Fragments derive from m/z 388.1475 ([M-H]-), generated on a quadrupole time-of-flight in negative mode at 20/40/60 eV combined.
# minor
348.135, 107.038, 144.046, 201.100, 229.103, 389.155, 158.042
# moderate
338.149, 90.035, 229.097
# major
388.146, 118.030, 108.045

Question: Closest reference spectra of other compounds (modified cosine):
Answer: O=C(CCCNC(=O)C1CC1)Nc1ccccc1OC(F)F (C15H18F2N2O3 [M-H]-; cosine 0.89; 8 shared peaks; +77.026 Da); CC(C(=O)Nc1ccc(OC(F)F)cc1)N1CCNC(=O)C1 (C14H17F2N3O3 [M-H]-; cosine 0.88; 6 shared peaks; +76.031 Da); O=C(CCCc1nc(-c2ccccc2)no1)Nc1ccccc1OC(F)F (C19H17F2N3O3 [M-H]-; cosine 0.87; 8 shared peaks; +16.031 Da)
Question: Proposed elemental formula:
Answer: C20H21F2N3O3
Question: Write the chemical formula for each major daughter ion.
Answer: 348.135 C20H18N3O3-, 229.097 C13H13N2O2-, 118.030 C7H4NO-, 108.045 C6H6NO-, 107.038 C6H5NO-, 90.035 C6H4N-
Question: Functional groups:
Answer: amide, lactam, aniline nitrogen, benzene ring
Question: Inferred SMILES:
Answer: CC(Nc1cccc(N2CCCC2=O)c1)C(=O)Nc1ccccc1OC(F)F
Question: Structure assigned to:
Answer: N-[2-(difluoromethoxy)phenyl]-2-{[3-(2-oxopyrrolidin-1-yl)phenyl]amino}propanamide
